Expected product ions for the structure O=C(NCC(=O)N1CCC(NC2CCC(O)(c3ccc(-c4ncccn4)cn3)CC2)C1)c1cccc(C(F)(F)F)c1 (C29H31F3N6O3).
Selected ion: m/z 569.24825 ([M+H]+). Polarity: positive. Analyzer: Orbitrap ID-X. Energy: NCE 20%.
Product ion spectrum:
- High (over 30%): 210.10284 [C13H12N3+],198.10267 [C12H12N3+],236.11855 [C15H14N3+],551.23752 [C29H30F3N6O2+],569.24794 [C29H32F3N6O3+],254.12898 [C15H16N3O+]
- Mid (5 to 30%): 354.14264 [C17H19F3N3O2+],322.20306 [C19H24N5+],125.10729 [C7H13N2+]
- Low (up to 5%): 340.21347 [C19H26N5O+],208.08710 [C13H10N3+]
